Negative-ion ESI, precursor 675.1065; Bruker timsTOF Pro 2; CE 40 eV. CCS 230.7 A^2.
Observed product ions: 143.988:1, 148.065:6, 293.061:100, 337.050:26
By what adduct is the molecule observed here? [2M-H]-
Give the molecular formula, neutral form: C14H14N2O6S
Give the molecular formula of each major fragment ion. 337.050 C14H13N2O6S-, 148.065 C8H8N2O-
Putative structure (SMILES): C(=O)(O)c1cc(S(=O)(=O)Nc2c(C)cccc2C(N)=O)c(C)o1
Molecule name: 4-[(2-carbamoyl-6-methylphenyl)sulfamoyl]-5-methylfuran-2-carboxylic acid
